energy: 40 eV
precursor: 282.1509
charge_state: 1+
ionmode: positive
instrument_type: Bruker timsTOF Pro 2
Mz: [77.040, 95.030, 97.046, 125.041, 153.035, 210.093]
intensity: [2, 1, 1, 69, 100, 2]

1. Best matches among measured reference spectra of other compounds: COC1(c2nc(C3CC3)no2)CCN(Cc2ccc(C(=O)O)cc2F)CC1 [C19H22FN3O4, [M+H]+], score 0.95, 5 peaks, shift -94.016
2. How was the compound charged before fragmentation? [M+H]+
3. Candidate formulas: C12H21F2NO4 (-0.9 ppm), C15H20FNO3 (+3.2 ppm), C18H19NO2 (+7.3 ppm), C8H17F2N7O2 (+8.7 ppm), C10H18F3N5O (-9.7 ppm); 17 CHNOPSFCl formulas within 10 ppm
4. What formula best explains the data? C15H20FNO3
5. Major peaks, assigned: 153.035 C8H6FO2+; 125.041 C7H6FO+
6. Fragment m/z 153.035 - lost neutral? C7H15NO
7. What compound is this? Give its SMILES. CCN(Cc1ccc(C(=O)O)cc1F)CC1CCOC1
8. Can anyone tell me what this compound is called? 4-({ethyl[(oxolan-3-yl)methyl]amino}methyl)-3-fluorobenzoic acid
